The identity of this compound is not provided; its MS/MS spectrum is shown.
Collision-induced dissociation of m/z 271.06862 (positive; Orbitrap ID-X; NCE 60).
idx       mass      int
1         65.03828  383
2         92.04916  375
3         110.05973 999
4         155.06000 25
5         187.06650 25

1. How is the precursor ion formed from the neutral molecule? [M+H]+
2. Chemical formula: C12H9F3N2O2
3. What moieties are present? carboxylic acid; pyridine; trifluoromethyl
4. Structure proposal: O=C(O)c1cn(Cc2ccccn2)cc1C(F)(F)F
